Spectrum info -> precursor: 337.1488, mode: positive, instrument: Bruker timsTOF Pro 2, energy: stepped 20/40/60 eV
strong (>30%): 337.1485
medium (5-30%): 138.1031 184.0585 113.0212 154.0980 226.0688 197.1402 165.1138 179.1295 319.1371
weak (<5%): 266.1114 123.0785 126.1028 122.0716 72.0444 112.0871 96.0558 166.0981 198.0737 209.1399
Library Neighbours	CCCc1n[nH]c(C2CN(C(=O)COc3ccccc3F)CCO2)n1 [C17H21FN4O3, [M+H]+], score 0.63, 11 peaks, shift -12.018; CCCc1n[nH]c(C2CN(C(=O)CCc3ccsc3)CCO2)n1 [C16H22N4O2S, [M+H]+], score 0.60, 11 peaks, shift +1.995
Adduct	[M+H]+
Neutral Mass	336.1409
Formula	C13H19F3N4O3
Smiles	CC(C)c1n[nH]c(C2CN(C(=O)COCC(F)(F)F)CCO2)n1
